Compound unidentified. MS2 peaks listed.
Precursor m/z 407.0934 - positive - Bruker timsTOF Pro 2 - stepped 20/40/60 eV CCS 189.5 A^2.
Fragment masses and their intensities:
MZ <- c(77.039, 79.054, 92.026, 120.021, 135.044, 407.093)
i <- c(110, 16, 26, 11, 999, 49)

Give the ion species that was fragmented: [M+H]+
Formula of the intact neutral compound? C20H20Cl2N2O3
Functional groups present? amide, methoxy, benzene ring, aryl chloride
Structure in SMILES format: COc1ccccc1C(=O)N1CCCN(C(=O)c2ccc(Cl)cc2Cl)CC1
